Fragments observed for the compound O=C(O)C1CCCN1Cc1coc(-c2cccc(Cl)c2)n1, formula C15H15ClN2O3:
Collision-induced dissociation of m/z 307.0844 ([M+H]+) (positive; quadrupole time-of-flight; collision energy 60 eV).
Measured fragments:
**s (over 30%)** 101.039 / 102.047 / 137.016
**m (5 to 30%)** 75.024 [C6H3+] / 129.052 / 164.027 [C9H7ClN+]
**w (up to 5%)** 74.016 [C6H2+] / 111.000 [C6H4Cl+] / 128.050 [C9H6N+]
CCS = 172.4
